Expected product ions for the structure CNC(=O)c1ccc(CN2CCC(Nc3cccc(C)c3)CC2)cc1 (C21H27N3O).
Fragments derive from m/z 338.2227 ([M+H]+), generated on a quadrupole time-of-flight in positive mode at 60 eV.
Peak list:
120.0817,100 / 148.0767,7 / 107.0499,6 / 90.0470,5 / 118.0423,5 / 91.0546,5 / 119.0739,3 / 77.0387,2
